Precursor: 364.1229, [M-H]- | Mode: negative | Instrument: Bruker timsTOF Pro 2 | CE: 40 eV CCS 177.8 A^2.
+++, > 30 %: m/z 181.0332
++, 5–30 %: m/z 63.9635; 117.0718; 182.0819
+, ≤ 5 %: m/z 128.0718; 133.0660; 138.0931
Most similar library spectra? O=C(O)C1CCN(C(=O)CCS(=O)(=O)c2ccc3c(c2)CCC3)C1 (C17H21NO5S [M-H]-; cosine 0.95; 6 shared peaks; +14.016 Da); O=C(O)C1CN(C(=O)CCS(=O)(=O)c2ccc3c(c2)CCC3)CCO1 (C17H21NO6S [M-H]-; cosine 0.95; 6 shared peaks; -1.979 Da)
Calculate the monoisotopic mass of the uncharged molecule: 365.1297
Elemental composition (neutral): C18H23NO5S
Precursor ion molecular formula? C18H22NO5S-
What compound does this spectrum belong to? 1-[3-(2,3-dihydro-1H-indene-5-sulfonyl)propanoyl]-3-methylpyrrolidine-3-carboxylic acid
Annotated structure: CC1(C(=O)O)CCN(C(=O)CCS(=O)(=O)c2ccc3c(c2)CCC3)C1
